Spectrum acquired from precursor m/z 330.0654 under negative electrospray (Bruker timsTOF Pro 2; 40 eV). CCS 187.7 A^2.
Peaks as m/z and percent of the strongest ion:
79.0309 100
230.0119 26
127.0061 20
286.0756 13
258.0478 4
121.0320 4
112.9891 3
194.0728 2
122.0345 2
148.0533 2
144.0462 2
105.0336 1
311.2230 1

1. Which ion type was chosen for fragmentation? [M-H]-
2. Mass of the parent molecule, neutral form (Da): 331.0724
3. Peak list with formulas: 286.0756 C15H13ClN3O-, 79.0309 C4H3N2-
4. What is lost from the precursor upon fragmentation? CO2 (carbon dioxide) to 286.0756
5. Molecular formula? C16H14ClN3O3
6. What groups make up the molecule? carboxylic acid; amide; benzene ring; aryl chloride
7. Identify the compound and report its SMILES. O=C(O)c1cnc(C(=O)NC2(c3ccccc3Cl)CCC2)cn1
8. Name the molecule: 5-{[1-(2-chlorophenyl)cyclobutyl]carbamoyl}pyrazine-2-carboxylic acid
